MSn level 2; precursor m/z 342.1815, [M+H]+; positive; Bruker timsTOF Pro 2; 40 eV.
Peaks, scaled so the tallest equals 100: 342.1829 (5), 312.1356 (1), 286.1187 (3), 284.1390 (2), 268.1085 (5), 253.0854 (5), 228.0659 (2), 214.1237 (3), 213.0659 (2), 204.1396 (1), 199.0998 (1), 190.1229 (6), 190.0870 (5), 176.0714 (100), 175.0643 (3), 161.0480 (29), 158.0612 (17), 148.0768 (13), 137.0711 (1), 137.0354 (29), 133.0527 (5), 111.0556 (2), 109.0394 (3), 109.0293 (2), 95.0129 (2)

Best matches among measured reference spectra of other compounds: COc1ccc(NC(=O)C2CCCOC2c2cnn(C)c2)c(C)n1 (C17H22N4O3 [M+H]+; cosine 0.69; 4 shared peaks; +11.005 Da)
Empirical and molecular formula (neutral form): C19H23N3O3
Identify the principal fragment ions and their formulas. 268.1085 C15H14N3O2+, 190.1229 C12H16NO+, 190.0870 C11H12NO2+, 176.0714 C10H10NO2+, 158.0612 C10H8NO+, 148.0768 C9H10NO+, 137.0354 C6H5N2O2+, 133.0527 C8H7NO+
double_bond_equivalents: 10
What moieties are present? amide; methoxy; benzene ring
Tentative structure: COc1cccc2c1N(C(=O)c1ccc(=O)n(C)n1)C(C)(C)CC2C
